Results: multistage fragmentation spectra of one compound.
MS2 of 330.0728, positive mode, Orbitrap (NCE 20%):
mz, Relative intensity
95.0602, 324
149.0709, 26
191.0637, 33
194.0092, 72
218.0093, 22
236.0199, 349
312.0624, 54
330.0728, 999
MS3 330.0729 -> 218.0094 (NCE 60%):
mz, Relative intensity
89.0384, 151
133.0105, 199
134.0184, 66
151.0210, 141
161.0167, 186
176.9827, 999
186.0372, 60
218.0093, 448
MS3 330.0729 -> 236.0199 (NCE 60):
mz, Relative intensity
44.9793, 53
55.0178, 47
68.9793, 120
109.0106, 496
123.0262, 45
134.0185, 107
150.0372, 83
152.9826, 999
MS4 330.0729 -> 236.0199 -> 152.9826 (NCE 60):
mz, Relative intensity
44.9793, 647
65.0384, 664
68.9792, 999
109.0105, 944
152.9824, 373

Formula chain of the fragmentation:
C16H16N3OS2+ -(C5H8N2O)-> C11H8NS2+
C16H16N3OS2+ -(C5H6N2)-> C11H10NOS2+
ADDUCT: [M+H]+
FORMULA: C16H15N3OS2
SMILES: Cc1nc(-c2cccs2)c(CCC(=O)Nc2ccccn2)s1
